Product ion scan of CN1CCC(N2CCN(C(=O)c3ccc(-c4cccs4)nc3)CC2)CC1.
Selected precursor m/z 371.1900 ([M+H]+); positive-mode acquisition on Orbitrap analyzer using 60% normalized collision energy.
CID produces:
- big peaks (30-100%): 55.0540, 70.0648, 98.0961
- mid-size peaks (5-30%): 44.0493, 188.0164
- small peaks (0-5%): 42.0337, 69.0696, 96.0804
